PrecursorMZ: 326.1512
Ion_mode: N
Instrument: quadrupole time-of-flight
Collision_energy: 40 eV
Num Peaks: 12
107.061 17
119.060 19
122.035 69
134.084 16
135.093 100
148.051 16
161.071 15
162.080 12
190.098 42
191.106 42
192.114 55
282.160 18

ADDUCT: [M-H]-
NEUTRAL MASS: 327.1583
PRECURSOR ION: C18H20N3O3-
FRAGMENTS: 282.160 C17H20N3O-; 192.114 C10H14N3O-; 190.098 C10H12N3O-; 135.093 C8H11N2-; 119.060 C7H7N2-
NEUTRAL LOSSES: CO2 (carbon dioxide) to 282.160
FORMULA: C18H21N3O3
RDBE: 10
GROUPS: carboxylic acid; amide; benzene ring; pyrimidine
SMILES: Cc1ncc(C(=O)N(C)Cc2ccc(C(=O)O)cc2)c(C(C)C)n1
NAME: 4-({N-methyl-1-[2-methyl-4-(propan-2-yl)pyrimidin-5-yl]formamido}methyl)benzoic acid
